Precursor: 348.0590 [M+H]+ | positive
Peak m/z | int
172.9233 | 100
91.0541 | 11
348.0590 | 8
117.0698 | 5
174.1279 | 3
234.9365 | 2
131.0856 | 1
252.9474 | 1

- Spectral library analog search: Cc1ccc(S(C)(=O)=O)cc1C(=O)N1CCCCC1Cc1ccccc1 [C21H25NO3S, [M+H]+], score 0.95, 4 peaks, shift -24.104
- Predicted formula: C17H18BrNO2
- Precursor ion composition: C17H19BrNO2+
- Interpreted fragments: 174.1279 C12H16N+, 172.9233 C5H2BrO2+, 117.0698 C9H9+, 91.0541 C7H7+
- Signature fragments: 91.0541 = benzyl/tropylium
- What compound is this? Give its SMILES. O=C(c1ccc(Br)o1)N1CCC(Cc2ccccc2)CC1
- Which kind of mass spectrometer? Orbitrap ID-X
- Collision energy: 45% (normalized)
